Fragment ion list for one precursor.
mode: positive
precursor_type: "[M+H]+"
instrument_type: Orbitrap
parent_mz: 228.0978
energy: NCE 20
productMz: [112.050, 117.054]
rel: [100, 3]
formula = C9H13N3O4
class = Pyrimidine 2-deoxyribonucleosides
smiles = OCC1OC(n2ccc(N)nc2=O)CC1O
